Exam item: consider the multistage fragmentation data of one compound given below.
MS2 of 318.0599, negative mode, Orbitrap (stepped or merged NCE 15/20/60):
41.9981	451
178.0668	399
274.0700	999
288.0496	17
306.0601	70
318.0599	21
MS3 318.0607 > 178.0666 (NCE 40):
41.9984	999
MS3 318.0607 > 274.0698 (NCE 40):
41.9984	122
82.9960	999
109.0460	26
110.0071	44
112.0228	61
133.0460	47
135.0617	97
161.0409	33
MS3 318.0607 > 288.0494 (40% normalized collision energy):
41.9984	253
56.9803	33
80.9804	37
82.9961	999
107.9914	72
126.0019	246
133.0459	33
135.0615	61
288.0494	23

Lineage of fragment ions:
C16H13FNO3S- -(CO2)-> C15H13FNOS-
C16H13FNO3S- -(CH2O)-> C15H11FNO2S-
Question: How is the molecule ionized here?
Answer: [M-H]-
Question: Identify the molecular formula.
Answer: C16H14FNO3S
Question: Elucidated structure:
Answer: O=C(O)c1ccc(CNC(=O)C2CC2c2ccc(F)cc2)s1
